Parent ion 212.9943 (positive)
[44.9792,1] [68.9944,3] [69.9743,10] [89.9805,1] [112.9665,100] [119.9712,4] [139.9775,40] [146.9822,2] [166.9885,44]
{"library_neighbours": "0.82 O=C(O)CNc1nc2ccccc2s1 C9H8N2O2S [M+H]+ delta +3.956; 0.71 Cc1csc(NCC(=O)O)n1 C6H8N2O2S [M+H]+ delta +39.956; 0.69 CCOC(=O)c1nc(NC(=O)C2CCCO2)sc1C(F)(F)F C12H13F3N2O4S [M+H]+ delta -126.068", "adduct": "[M+H]+", "candidate_formulas": "C5H3F3N2O2S (+1.4 ppm), C7H7ClF2OS (-1.9 ppm), C8H5O5P (-2.1 ppm), C9H5ClO4 (-2.9 ppm), C8H5FN2S2 (-3.7 ppm); 8 CHNOPSFCl formulas within 5 ppm", "formula": "C5H3F3N2O2S", "precursor_ion": "C5H4F3N2O2S+", "groups": "carboxylic acid; thiazole; trifluoromethyl", "smiles": "Nc1nc(C(=O)O)c(C(F)(F)F)s1", "instrument": "Orbitrap ID-X", "collision_energy": "60% (normalized)"}
